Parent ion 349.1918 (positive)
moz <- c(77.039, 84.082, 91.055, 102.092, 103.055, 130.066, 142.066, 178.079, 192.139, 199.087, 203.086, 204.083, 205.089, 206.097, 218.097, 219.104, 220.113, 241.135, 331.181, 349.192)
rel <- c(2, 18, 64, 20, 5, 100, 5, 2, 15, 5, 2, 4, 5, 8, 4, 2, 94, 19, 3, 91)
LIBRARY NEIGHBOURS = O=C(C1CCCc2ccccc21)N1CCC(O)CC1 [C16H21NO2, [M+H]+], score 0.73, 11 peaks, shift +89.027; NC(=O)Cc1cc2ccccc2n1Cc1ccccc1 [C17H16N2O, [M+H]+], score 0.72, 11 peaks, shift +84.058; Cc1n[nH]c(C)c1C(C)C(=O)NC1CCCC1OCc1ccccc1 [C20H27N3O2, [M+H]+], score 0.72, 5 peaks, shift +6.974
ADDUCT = [M+H]+
FORMULA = C22H24N2O2
FRAGMENTS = 241.135 C15H17N2O+, 199.087 C12H11N2O+, 192.139 C12H18NO+, 130.066 C9H8N+, 103.055 C8H7+, 102.092 C5H12NO+, 91.055 C7H7+, 84.082 C5H10N+
DIAGNOSTIC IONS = 130.066 = indolylmethyl (quinolinium); 91.055 = benzyl/tropylium; 84.082 = tetrahydropyridinium (piperidine type); 77.039 = phenyl
SMILES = O=C(Cc1c[nH]c2ccccc12)N1CCC(OCc2ccccc2)CC1
INSTRUMENT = Bruker timsTOF Pro 2
COLLISION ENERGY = 20/40/60 eV combined
CCS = 188.7
